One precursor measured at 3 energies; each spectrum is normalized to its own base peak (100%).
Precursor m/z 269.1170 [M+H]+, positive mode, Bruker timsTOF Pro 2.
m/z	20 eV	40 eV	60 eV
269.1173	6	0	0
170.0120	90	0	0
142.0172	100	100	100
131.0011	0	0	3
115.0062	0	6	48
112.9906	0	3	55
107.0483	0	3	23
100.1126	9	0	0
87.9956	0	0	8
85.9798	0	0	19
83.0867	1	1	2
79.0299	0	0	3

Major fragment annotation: 170.0120 C6H5ClN3O+, 142.0172 C5H5ClN3+, 115.0062 C4H4ClN2+, 112.9906 C4H2ClN2+, 107.0483 C7H7O+
Predicted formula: C12H17ClN4O
SMILES: O=C(CNc1ncc(Cl)cn1)NC1CCCCC1
